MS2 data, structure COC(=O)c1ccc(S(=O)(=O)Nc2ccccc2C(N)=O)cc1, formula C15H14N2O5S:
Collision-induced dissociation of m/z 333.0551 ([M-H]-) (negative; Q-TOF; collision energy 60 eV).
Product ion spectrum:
strong (>30%): 167.0747 92.0275 [C6H4O-] 117.0459 [C7H5N2-] 166.0662 92.0508 [C6H6N-]
medium (5-30%): 192.0694 91.0429 [C6H5N-] 135.0459 [C8H7O2-]
CCS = 176.0
